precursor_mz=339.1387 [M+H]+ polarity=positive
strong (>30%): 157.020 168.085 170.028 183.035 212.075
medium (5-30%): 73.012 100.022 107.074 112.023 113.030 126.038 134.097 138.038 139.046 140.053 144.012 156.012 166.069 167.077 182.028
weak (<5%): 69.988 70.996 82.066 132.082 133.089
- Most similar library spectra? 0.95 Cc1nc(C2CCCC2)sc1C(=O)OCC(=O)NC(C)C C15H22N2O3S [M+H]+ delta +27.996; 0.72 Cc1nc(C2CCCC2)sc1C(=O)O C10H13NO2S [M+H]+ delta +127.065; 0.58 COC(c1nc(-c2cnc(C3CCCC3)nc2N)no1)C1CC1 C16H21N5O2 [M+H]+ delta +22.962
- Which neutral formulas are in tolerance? C24H18O2 (+2.2 ppm), C15H25Cl2FN2O (-4.1 ppm), C16H22N2O4S (+4.1 ppm), C9H14F4N10 (-7.3 ppm), C12H24FN4O2PS (-8.1 ppm); 66 CHNOPSFCl formulas within 10 ppm
- Anyone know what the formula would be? C16H22N2O4S
- For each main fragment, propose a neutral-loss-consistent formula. 212.075 C10H14NO2S+, 183.035 C8H9NO2S+, 170.028 C7H8NO2S+, 168.085 C9H14NS+, 157.020 C6H7NO2S+
- Which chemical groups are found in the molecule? ester, methoxy, carbamate, pyrrolidine, thiazole
- Report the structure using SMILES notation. c1(C2CCCC2)nc(C)c(C(=O)OC2CCN(C(=O)OC)C2)s1
- Name: 1-(methoxycarbonyl)pyrrolidin-3-yl 2-cyclopentyl-4-methyl-1,3-thiazole-5-carboxylate
- MS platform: Bruker timsTOF Pro 2
- CE: 60 eV
